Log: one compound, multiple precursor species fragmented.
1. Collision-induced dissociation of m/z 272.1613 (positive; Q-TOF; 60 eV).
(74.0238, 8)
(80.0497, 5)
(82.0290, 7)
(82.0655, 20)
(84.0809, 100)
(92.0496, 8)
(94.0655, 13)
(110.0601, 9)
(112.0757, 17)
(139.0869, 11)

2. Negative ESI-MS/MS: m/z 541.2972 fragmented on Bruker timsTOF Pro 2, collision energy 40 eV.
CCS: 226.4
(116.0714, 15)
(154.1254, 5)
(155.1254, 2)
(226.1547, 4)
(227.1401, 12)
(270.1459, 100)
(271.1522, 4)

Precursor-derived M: 271.1540 from 272.1613 as [M+H]+; 271.1522 from 541.2972 as [2M-H]-.
Formula	C12H21N3O4
Fragments	from the [M+H]+ precursor, 139.0869 C7H11N2O+, 112.0757 C6H10NO+, 94.0655 C6H8N+, 84.0809 C5H10N+, 82.0655 C5H8N+
Smiles	CC(C)N(CC(=O)O)C(=O)C1CCCN(C(N)=O)C1
Name	2-[1-(1-carbamoylpiperidin-3-yl)-N-(propan-2-yl)formamido]acetic acid
